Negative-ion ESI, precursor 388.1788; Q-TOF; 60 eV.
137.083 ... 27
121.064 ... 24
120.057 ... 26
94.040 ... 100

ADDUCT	[M+HCOO]-
FORMULA	C18H22FN5O
FRAGMENTS	137.083 C6H9N4-; 120.057 C6H6N3-; 94.040 C4H4N3-
SMILES	Cc1ccc(C(C)NC(=O)N2CCN(c3cccnn3)CC2)cc1F
NAME	N-[(1R)-1-(3-fluoro-4-methylphenyl)ethyl]-4-(pyridazin-3-yl)piperazine-1-carboxamide
